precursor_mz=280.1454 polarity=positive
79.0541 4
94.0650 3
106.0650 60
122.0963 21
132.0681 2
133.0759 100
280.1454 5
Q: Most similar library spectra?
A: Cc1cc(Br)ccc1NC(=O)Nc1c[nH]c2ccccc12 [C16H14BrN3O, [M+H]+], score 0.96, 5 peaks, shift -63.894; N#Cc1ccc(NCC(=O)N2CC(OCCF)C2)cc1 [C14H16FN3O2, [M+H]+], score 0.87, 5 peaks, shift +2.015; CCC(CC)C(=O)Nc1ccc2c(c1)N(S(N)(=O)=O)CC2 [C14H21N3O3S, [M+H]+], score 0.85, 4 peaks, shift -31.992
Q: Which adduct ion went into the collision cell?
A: [M+H]+
Q: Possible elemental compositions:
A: C14H18FN3O2 (-0.7 ppm), C17H17N3O (+3.4 ppm), C11H19F2N3O3 (-4.7 ppm); 9 CHNOPSFCl formulas within 5 ppm
Q: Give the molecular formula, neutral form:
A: C17H17N3O
Q: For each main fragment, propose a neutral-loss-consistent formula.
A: 133.0759 C8H9N2+, 122.0963 C8H12N+, 106.0650 C7H8N+
Q: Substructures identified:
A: urea, benzene ring, indole
Q: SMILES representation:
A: CCc1ccc(NC(=O)Nc2c[nH]c3ccccc23)cc1
Q: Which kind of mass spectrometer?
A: Orbitrap ID-X
Q: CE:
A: stepped or merged NCE 20/30/60
